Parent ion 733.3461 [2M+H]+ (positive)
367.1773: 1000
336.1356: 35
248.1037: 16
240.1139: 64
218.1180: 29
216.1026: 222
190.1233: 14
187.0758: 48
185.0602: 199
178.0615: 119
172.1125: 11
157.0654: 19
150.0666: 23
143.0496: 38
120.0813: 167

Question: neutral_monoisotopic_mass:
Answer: 366.1692
Question: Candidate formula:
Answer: C20H22N4O3
Question: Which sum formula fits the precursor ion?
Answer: C40H45N8O6+
Question: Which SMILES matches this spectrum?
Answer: CN1C(=O)CCC(C(=O)N2CCc3nc[nH]c(=O)c3C2)C1c1ccccc1
Question: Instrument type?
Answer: Bruker timsTOF Pro 2
Question: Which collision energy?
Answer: 20/40/60 eV combined
Question: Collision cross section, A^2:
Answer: 263.1
